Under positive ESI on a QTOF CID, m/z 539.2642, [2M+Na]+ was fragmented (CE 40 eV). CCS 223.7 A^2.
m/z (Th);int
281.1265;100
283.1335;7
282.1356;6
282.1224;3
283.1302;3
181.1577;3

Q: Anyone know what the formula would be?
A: C15H18N2O2
Q: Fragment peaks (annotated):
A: 281.1265 C15H18N2NaO2+
Q: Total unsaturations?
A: 8
